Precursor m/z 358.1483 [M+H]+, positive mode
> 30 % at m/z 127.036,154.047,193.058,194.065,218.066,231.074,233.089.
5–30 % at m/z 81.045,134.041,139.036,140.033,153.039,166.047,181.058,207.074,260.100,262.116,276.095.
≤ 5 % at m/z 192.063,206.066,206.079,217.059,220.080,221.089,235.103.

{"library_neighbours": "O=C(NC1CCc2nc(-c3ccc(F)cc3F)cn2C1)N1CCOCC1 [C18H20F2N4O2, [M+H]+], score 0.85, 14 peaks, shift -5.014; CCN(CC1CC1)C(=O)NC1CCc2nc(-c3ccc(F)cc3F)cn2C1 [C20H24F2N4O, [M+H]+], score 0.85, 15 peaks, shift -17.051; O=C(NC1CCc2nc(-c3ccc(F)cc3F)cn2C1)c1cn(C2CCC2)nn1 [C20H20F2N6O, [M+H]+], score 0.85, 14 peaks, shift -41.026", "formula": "C18H17F2N5O", "fragments": "233.089 C13H11F2N2+, 231.074 C13H9F2N2+, 218.066 C12H8F2N2+, 194.065 C10H8F2N2+, 193.058 C10H7F2N2+", "groups": "amide, benzene ring, imidazole, pyrazole, aryl fluoride", "smiles": "c1(-c2cn3c(n2)CCC(NC(=O)Cn2cccn2)C3)ccc(F)cc1F", "instrument": "Bruker timsTOF Pro 2", "collision_energy": "60 eV", "ccs": "183.5"}
